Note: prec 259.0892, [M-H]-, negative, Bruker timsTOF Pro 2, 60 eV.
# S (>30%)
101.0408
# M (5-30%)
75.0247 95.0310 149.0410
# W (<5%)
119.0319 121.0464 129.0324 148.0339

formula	C14H13FN2O2
smiles	CC(C#N)CNC(=O)C1=Cc2cc(F)ccc2OC1
name	N-(2-cyano-2-methylethyl)-6-fluoro-2H-chromene-3-carboxamide
